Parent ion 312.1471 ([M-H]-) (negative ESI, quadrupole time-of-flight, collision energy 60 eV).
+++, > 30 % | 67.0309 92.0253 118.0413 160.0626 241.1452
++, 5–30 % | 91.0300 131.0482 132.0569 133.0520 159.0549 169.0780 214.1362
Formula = C16H19N5O2
Smiles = O=C(O)C1CC2CCC1CN(c1cncc(-n3cccn3)n1)C2
